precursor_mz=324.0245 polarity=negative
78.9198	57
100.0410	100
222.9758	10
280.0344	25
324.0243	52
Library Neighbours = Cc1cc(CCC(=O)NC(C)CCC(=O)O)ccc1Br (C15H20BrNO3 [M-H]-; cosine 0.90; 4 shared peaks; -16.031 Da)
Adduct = [M-H]-
Formula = C14H16BrNO3
Fragments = 280.0344 C13H15BrNO-, 222.9758 C10H8BrO-, 100.0410 C4H6NO2-, 78.9198 Br-
Neutral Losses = CO2 (carbon dioxide) to 280.0344
Smiles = Cc1cc(CCC(=O)NC2(C(=O)O)CC2)ccc1Br
Instrument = Bruker timsTOF Pro 2
Collision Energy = stepped 20/40/60 eV
Ccs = 171.8
